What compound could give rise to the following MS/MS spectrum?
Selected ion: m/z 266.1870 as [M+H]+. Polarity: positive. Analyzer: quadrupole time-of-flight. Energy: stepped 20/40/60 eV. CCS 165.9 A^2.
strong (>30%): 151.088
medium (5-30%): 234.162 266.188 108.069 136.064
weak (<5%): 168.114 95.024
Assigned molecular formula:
C14H23N3O2
Output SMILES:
COCC1CCC1NC(=O)c1cc(C(C)(C)C)n[nH]1
Name:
3-tert-butyl-N-[(1R,2S)-2-(methoxymethyl)cyclobutyl]-1H-pyrazole-5-carboxamide
